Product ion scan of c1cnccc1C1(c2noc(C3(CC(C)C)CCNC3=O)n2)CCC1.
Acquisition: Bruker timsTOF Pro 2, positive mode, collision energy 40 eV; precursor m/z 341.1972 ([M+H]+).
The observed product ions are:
84.0816 23 C5H10N+
95.0864 5 C7H11+
97.1020 15 C7H13+
98.0607 37 C5H8NO+
98.0977 9 C6H12N+
104.0507 5 C7H6N+
112.1133 4 C7H14N+
117.0579 18 C8H7N+
123.0809 4 C8H11O+
130.0657 40 C9H8N+
131.0628 17 C8H7N2+
132.0815 18 C9H10N+
140.1075 59 C8H14NO+
146.0718 58 C8H8N3+
147.0561 8 C8H7N2O+
150.0921 6 C9H12NO+
172.0505 5 C9H6N3O+
200.0822 4 C11H10N3O+
313.1668 100 C17H21N4O2+
341.1979 4 C19H25N4O2+
